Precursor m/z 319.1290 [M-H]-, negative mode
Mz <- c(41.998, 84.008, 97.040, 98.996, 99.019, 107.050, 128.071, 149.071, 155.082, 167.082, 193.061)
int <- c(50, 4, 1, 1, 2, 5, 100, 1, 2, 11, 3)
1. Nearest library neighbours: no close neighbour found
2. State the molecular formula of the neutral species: C16H20N2O5
3. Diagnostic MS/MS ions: 41.998 = cyanate
4. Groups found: carboxylic acid; amide; carbamate; benzene ring; pyrrolidine
5. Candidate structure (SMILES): CC1(C(=O)O)CCCN1C(=O)CNC(=O)OCc1ccccc1
6. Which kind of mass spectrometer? Orbitrap ID-X
7. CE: NCE 60
